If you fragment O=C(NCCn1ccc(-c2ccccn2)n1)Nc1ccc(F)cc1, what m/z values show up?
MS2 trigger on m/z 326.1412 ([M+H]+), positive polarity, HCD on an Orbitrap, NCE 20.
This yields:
146.0713 <2>
181.0772 <23>
189.1134 <74>
215.0928 <100>
326.1410 <14>
